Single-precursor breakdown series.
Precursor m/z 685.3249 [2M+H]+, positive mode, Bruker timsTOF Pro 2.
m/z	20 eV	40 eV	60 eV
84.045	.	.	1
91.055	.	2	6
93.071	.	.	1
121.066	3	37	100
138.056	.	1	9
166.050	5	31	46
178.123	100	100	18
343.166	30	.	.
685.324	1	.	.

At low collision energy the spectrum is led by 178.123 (C11H16NO+); at high energy, 121.066 (C8H9O+) takes over.
FRAGMENTS: 343.166 C19H23N2O4+; 178.123 C11H16NO+; 166.050 C8H8NO3+; 121.066 C8H9O+
FORMULA: C19H22N2O4
SMILES: COc1ccccc1CN(C(=O)Cn1c(C)cc(O)cc1=O)C1CC1
